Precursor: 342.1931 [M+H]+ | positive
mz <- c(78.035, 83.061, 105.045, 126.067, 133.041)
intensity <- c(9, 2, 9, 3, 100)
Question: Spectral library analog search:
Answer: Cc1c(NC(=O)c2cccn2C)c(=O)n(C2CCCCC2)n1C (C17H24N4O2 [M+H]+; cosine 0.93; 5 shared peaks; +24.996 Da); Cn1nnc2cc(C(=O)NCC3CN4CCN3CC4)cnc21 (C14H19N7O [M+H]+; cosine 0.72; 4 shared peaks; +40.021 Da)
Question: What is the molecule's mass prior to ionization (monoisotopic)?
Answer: 341.1852
Question: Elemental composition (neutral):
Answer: C18H23N5O2
Question: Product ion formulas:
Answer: 133.041 C7H5N2O+; 105.045 C6H5N2+; 78.035 C5H4N+
Question: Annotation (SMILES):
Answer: Cc1c(NC(=O)c2ccc(C#N)n2C)c(=O)n(C2CCCCC2)n1C
Question: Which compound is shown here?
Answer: 5-cyano-N-(2-cyclohexyl-1,5-dimethyl-3-oxo-2,3-dihydro-1H-pyrazol-4-yl)-1-methyl-1H-pyrrole-2-carboxamide
Question: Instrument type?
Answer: Bruker timsTOF Pro 2
Question: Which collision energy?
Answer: 60 eV
Question: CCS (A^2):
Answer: 190.0
